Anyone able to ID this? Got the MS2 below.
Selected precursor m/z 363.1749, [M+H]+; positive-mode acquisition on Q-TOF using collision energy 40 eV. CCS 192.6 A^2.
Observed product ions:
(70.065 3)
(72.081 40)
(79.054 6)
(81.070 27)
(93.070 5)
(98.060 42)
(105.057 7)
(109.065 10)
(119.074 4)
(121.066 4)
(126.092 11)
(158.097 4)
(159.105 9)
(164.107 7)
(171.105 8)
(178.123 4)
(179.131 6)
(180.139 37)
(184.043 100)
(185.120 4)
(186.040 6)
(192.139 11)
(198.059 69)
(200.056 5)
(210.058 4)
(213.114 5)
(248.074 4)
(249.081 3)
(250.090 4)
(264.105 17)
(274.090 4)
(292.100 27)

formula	C19H26N2O3S
smiles	CS(=O)(=O)c1ccc(N2CCC3(CC2)CC3C(=O)N2CCCC2)cc1
